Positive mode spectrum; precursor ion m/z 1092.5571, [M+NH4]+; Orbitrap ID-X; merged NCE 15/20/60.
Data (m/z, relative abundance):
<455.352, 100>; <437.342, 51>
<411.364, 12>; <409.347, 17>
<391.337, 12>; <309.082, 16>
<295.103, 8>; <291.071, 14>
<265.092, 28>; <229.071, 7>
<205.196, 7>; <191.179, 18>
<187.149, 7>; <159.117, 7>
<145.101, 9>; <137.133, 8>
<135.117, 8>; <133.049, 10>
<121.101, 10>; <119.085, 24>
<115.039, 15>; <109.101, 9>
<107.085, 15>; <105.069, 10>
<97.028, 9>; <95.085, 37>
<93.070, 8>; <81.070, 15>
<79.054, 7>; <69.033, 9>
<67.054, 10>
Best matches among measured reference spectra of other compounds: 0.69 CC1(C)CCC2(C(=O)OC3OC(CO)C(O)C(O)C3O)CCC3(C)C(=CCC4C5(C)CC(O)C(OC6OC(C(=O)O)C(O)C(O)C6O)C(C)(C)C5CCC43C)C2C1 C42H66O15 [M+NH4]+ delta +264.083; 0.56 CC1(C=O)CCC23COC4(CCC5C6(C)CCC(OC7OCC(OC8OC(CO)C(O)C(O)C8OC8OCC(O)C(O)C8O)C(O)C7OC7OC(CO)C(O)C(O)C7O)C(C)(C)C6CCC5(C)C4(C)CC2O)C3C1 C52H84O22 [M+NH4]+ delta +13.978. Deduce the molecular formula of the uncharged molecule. C52H82O23. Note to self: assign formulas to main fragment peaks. 133.049 C5H9O4+; 115.039 C5H7O3+; 81.070 C6H9+. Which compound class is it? Lipids and lipid-like molecules > Prenol lipids > Terpene glycosides. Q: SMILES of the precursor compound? CC1(C)CCC2(C(=O)OC3OC(CO)C(O)C(O)C3O)C(O)CC3(C)C(=CCC4C5(C)CCC(OC6OC(C(=O)O)C(OC7OCC(O)C(O)C7O)C(OC7OCC(O)(CO)C7O)C6O)C(C)(C)C5CCC43C)C2C1.
